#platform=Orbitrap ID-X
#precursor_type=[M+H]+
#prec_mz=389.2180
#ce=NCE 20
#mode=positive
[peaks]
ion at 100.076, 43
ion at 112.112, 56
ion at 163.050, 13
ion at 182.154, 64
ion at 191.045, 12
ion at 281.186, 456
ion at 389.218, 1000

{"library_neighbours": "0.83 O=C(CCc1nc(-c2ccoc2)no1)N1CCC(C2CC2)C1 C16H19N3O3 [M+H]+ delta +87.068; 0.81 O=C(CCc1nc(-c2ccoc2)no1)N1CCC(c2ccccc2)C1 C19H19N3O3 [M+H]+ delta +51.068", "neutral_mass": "388.2111", "candidate_formulas": "C20H36O3S2 (+0.4 ppm), C20H28N4O4 (-0.9 ppm), C12H30ClFN8O3 (-1.6 ppm), C17H29FN4O5 (-3.8 ppm); 35 CHNOPSFCl formulas within 5 ppm", "formula": "C20H28N4O4", "precursor_ion": "C20H29N4O4+", "fragments": "182.154 C11H20NO+, 112.112 C7H14N+, 100.076 C5H10NO+", "smiles": "O=C(CCc1nc(-c2ccco2)no1)N1CCC(CCN2CCOCC2)CC1"}
